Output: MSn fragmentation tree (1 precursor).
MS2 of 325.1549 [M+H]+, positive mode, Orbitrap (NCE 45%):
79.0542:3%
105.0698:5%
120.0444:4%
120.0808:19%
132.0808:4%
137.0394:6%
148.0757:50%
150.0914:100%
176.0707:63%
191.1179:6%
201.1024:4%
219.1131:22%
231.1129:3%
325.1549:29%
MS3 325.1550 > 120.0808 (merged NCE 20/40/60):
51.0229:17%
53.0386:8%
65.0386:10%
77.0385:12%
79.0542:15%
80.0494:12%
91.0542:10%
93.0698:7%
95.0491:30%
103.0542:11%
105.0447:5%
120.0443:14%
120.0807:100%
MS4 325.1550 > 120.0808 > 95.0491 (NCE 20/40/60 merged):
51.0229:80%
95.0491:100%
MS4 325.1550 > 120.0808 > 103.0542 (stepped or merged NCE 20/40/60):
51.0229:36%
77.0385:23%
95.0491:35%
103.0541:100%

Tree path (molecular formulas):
C19H21N2O3+ -(C11H11NO3)-> C8H10N+ -(H3N)-> C8H7+
1. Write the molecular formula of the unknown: C19H20N2O3
2. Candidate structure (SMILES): O=C(c1cc(=O)[nH]c2c1CCCC2)N1CCOc2ccccc2C1
